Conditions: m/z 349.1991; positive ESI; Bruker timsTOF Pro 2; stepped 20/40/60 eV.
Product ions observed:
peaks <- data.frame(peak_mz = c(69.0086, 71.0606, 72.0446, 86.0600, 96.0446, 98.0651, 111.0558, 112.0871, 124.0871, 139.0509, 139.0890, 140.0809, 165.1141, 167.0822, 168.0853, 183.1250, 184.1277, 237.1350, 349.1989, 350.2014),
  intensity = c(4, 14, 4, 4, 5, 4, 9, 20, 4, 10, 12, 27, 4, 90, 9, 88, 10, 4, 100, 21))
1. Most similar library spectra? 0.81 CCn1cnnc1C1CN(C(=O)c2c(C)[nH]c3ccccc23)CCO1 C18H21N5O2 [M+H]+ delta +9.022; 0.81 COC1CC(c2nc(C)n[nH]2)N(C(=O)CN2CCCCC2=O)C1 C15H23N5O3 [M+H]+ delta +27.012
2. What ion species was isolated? [M+H]+
3. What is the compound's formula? C16H24N6O3
4. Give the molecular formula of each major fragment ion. 183.1250 C8H15N4O+; 167.0822 C8H11N2O2+; 140.0809 C6H10N3O+; 139.0509 C6H7N2O2+; 112.0871 C5H10N3+; 111.0558 C5H7N2O+; 96.0446 C5H6NO+; 71.0606 C3H7N2+
5. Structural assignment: CCc1n[nH]c(C2CN(C(=O)CCCc3nc(CC)no3)CCO2)n1
